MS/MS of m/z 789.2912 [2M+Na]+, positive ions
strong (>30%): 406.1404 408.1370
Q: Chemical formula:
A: C20H22ClN5O
Q: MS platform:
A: Bruker timsTOF Pro 2
Q: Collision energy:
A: stepped 20/40/60 eV
Q: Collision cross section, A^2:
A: 265.3
